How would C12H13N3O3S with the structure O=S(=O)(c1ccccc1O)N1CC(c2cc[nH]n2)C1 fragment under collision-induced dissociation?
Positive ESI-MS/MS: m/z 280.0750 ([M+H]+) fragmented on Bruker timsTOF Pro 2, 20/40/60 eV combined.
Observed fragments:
m/z 80.050: 9; 81.034: 3; 81.046: 7; 93.037: 10; 94.053: 4; 95.061: 34; 105.046: 2; 106.053: 3; 107.061: 100; 109.029: 8; 123.080: 4; 124.088: 41; 156.996: 10; 186.022: 2; 186.034: 9; 280.076: 28
